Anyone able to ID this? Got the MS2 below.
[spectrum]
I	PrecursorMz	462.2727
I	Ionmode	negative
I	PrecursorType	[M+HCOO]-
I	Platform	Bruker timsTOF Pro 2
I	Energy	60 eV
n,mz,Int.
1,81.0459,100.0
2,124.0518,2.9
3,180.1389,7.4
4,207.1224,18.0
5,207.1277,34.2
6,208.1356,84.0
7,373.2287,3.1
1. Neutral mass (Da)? 417.2740
2. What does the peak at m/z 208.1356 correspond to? C12H18NO2-
3. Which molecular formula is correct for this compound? C22H35N5O3
4. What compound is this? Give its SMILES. CC(C)C(NC(=O)C1CCCCC1)C(=O)N1CCC(NC(=O)c2cnn(C)c2)CC1
